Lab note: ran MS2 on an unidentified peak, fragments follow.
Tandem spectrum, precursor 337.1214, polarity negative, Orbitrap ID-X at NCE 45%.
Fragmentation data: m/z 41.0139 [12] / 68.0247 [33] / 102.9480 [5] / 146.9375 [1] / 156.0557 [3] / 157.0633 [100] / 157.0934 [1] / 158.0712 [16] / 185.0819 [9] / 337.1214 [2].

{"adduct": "[M-H]-", "formula": "C19H19ClN4", "smiles": "Clc1cccc(C2(CNC(c3ccccc3)c3ncn[nH]3)CC2)c1"}
